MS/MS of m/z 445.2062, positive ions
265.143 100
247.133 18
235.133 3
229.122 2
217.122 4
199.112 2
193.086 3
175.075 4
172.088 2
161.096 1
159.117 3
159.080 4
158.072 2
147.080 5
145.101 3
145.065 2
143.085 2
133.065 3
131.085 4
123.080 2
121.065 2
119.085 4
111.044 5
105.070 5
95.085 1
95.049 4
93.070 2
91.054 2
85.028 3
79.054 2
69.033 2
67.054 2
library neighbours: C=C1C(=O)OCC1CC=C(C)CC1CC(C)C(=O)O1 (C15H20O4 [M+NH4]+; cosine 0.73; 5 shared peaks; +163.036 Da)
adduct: [M+H]+
candidate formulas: C21H32O10 (-1.4 ppm), C17H37ClN4O3S2 (-1.4 ppm), C14H31F2N8O2PS (-1.6 ppm), C20H30F2N4O3S (-3.9 ppm); 82 CHNOPSFCl formulas within 5 ppm
formula: C21H32O10
fragments: 265.143 C15H21O4+; 247.133 C15H19O3+; 217.122 C14H17O2+; 147.080 C10H11O+; 131.085 C10H11+; 119.085 C9H11+; 111.044 C6H7O2+; 105.070 C8H9+
class: Sesquiterpenoids
np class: Terpenoids; Apocarotenoids; Apocarotenoids(ε-)
groups: carboxylic acid, alcohol, glycoside
smiles: CC(C=CC1(O)C2(C)COC1(C)CC(OC1OC(CO)C(O)C(O)C1O)C2)=CC(=O)O
reported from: Juniperus phoenicea
instrument: Orbitrap ID-X
collision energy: NCE 15/20/60 merged
